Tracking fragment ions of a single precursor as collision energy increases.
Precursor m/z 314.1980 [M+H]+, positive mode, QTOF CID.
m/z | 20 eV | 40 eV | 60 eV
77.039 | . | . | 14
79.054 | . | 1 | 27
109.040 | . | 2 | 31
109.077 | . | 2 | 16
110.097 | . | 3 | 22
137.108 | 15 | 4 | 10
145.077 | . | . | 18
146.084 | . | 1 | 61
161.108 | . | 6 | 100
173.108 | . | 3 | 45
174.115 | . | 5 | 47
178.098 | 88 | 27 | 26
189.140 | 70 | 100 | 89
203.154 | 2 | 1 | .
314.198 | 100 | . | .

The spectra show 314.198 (C17H24N5O+) as the strongest signal at low energy, with 161.108 (C10H13N2+) taking its place at high energy.
Formula	C17H23N5O
Smiles	COc1ccnc(N2CCCC2c2nc3c(n2C)CCCC3)n1
Name	2-[1-(4-methoxypyrimidin-2-yl)pyrrolidin-2-yl]-1-methyl-4,5,6,7-tetrahydro-1H-1,3-benzodiazole
